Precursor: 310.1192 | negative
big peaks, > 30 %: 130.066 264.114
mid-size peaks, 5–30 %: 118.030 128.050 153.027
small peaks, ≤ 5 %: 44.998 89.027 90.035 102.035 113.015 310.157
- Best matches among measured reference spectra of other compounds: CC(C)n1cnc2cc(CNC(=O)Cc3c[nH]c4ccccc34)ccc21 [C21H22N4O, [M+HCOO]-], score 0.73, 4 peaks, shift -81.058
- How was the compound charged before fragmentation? [M+HCOO]-
- Which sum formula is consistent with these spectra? C16H15N3O
- Composition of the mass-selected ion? C17H16N3O3-
- Key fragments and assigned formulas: 264.114 C16H14N3O-, 130.066 C9H8N-, 128.050 C9H6N-, 118.030 C7H4NO-, 102.035 C7H4N-
- Which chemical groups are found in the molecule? amide, nitrile, benzene ring, pyridine
- Give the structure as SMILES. Cc1ccncc1NC(=O)C(C)c1cccc(C#N)c1
- Which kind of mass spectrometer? Orbitrap ID-X, MSn scans merged into one pseudo-MS2
- Energy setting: merged NCE 20/30/40/60
